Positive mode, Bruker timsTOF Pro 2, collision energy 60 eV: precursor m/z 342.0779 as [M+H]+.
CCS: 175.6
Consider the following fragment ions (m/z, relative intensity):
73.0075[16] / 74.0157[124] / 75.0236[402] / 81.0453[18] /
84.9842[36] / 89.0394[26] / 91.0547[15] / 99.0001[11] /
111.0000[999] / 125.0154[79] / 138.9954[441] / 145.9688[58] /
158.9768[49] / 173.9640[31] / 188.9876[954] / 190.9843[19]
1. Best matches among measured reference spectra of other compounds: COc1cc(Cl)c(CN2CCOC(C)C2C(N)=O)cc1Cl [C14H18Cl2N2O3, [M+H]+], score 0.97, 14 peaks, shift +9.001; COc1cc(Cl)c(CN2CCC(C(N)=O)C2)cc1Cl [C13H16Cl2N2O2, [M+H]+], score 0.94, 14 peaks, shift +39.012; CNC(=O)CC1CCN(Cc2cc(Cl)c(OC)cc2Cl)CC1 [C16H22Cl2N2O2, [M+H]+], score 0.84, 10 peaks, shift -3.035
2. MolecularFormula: C15H17Cl2N3O2
3. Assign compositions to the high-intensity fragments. 188.9876 C8H7Cl2O+, 145.9688 C6H4Cl2+, 138.9954 C7H4ClO+, 125.0154 C7H6Cl+, 111.0000 C6H4Cl+
4. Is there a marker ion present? 125.0154 = chlorobenzyl
5. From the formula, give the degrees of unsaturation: 8
6. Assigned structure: COc1cc(Cl)c(CNC2CCOC2c2ccn[nH]2)cc1Cl
